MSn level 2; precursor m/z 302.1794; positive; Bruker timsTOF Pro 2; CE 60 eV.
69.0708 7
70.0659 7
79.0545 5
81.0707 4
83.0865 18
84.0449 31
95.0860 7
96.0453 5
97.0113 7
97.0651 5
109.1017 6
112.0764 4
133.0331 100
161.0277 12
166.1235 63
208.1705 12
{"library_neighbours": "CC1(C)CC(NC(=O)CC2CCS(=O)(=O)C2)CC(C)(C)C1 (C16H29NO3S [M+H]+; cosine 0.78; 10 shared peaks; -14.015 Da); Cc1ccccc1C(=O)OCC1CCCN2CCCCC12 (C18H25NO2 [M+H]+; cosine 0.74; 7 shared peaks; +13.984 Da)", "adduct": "[M+H]+", "formula": "C15H27NO3S", "fragments": "166.1235 C10H16NO+, 161.0277 C6H9O3S+, 133.0331 C5H9O2S+, 84.0449 C4H6NO+, 83.0865 C6H11+", "smiles": "CCC(C)(C)C1CCCN1C(=O)CC1CCS(=O)(=O)C1"}
